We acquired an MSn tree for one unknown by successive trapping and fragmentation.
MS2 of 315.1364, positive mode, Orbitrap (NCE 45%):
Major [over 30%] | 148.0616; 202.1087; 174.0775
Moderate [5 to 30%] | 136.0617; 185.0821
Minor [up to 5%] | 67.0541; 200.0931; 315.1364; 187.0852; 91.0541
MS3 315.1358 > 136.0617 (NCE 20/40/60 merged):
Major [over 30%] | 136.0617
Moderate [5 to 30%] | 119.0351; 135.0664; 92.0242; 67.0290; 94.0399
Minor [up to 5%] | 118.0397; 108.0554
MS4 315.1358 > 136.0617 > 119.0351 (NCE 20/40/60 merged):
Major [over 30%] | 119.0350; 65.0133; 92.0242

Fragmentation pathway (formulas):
C15H16FN6O+ -(C10H10FNO)-> C5H6N5+ -(H3N)-> C5H3N4+
Q: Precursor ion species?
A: [M+H]+
Q: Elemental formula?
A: C15H15FN6O
Q: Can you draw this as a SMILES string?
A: Fc1ccc(OCC2CCN(c3ncnc4nc[nH]c34)C2)nc1
Q: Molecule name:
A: 6-(3-{[(5-fluoropyridin-2-yl)oxy]methyl}pyrrolidin-1-yl)-9H-purine
